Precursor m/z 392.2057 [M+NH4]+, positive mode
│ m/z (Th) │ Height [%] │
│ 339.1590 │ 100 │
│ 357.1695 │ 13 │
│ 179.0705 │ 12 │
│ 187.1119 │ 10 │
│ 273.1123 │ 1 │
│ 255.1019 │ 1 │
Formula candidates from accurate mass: C20H21F3N4 (+0.1 ppm), C13H30N2O8S (-1.1 ppm), C11H24F2N6O6 (-1.8 ppm), C21H26O6 (-2.8 ppm), C12H28FN4O6P (-3.1 ppm); 41 CHNOPSFCl formulas within 5 ppm. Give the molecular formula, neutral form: C21H26O6. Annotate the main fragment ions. 357.1695 C21H25O5+; 339.1590 C21H23O4+; 187.1119 C13H15O+; 179.0705 C10H11O3+. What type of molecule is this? Phenylpropanoids and polyketides / Stilbenes. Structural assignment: COc1cc(CCc2ccc(OCC(O)C(C)(C)O)cc2)cc2c1OCO2. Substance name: 1-[4-[2-(7-methoxy-1,3-benzodioxol-5-yl)ethyl]phenoxy]-3-methylbutane-2,3-diol. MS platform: Orbitrap ID-X. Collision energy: NCE 15%.
